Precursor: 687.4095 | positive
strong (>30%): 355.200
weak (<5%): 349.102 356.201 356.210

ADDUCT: [2M+Na]+
FORMULA: C19H28N2O3
INSTRUMENT: Bruker timsTOF Pro 2
COLLISION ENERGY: 20 eV
CCS: 265.4
